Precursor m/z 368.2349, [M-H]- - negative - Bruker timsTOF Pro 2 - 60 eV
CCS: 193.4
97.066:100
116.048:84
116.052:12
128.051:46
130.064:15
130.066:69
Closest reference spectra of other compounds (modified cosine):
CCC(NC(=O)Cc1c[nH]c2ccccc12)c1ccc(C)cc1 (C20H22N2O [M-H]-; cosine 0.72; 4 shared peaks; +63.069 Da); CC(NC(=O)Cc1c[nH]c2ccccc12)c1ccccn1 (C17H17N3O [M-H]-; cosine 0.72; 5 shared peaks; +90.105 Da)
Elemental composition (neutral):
C22H31N3O2
Precursor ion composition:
C22H30N3O2-
Enter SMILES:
O=C(NCCc1c[nH]c2ccccc12)N1CCC(OCC2CCCC2)CC1
Annotated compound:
4-(cyclopentylmethoxy)-N-[2-(1H-indol-3-yl)ethyl]piperidine-1-carboxamide
